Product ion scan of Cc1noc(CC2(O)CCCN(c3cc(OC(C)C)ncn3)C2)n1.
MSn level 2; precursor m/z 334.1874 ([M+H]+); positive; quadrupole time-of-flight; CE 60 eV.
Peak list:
{"MZ": [96.081,190.098,194.093,95.024,111.092,149.071,124.051,68.014], "intensity": [1.00,0.56,0.35,0.25,0.21,0.19,0.11,0.10]}
CCS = 178.1
